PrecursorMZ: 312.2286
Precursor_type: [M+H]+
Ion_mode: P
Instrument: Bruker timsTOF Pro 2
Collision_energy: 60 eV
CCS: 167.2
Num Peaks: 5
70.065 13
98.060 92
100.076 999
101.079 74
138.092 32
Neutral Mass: 311.2209
Formula: C16H29N3O3
Precursor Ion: C16H30N3O3+
Fragments: 138.092 C8H12NO+, 100.076 C5H10NO+, 98.060 C5H8NO+
Diagnostic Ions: 100.076 = methylene-morpholinium
Smiles: CN(CCN1CCOC(C)(C)C1)C(=O)CC1CCCC(=O)N1
Name: N-[2-(2,2-dimethylmorpholin-4-yl)ethyl]-N-methyl-2-(6-oxopiperidin-2-yl)acetamide
